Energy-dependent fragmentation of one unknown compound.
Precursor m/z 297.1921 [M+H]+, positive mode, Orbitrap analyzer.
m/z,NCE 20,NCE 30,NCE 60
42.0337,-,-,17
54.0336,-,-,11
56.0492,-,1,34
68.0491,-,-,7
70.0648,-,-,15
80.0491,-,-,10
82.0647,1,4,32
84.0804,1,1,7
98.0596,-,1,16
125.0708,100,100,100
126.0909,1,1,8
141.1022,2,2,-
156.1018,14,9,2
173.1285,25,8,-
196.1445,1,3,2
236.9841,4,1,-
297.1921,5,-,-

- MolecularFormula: C14H24N4O3
- Annotated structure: CON1CCC(CC(=O)NC(C)c2nn(C)cc2O)CC1
